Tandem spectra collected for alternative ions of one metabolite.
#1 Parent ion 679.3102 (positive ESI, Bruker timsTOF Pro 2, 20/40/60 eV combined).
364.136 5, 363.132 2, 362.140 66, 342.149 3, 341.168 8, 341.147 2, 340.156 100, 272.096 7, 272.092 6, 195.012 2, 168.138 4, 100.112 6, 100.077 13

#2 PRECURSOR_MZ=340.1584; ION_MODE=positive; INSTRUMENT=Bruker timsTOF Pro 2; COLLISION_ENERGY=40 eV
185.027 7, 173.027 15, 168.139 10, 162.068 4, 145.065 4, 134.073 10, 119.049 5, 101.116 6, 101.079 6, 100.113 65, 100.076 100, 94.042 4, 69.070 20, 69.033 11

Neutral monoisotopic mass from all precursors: 339.1515 from 679.3102 as [2M+H]+, 339.1511 from 340.1584 as [M+H]+.
Q: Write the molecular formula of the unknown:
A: C17H25NO4S
Q: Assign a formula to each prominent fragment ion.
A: from the [M+H]+ precursor, 173.027 C7H9O3S+; 100.113 C6H14N+; 100.076 C5H10NO+; 69.070 C5H9+; 69.033 C4H5O+
Q: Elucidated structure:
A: CC(C1CC1)N(C)C(=O)CCCOc1ccc(S(C)(=O)=O)cc1
